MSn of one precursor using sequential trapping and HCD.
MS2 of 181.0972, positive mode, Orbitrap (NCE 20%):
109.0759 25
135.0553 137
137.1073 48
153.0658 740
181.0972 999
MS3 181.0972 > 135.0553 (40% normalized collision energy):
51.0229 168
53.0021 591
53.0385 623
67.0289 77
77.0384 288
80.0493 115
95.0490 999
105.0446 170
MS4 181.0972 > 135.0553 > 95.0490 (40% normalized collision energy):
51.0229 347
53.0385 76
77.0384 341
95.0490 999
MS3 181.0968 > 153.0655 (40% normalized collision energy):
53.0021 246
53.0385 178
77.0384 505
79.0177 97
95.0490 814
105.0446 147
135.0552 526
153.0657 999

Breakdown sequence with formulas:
C9H13N2O2+ -(C2H6O)-> C7H7N2O+ -(CN2)-> C6H7O+
C9H13N2O2+ -(C2H4)-> C7H9N2O2+
Which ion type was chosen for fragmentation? [M+H]+. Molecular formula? C9H12N2O2. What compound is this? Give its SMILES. CCn1nc(C2CC2)cc1C(=O)O.
